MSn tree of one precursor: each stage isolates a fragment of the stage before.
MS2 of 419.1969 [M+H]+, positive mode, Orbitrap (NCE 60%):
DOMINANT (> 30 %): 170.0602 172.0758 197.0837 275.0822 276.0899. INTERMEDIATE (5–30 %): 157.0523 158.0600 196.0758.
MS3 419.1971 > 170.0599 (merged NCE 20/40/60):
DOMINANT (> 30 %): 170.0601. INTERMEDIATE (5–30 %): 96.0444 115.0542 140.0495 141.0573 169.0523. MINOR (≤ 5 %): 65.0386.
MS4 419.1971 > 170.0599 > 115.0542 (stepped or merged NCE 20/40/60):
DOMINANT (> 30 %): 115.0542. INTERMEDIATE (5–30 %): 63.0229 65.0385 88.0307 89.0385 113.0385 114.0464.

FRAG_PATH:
C25H27N2O4+ -(C14H19NO3)-> C11H8NO+ -(C2HNO)-> C9H7+
Q: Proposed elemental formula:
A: C25H26N2O4
Q: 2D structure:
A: CCN1C(=CC=Cc2oc3ccccc3[n+]2CCCCCC(=O)[O-])Oc2ccccc21
Q: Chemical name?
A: CY2
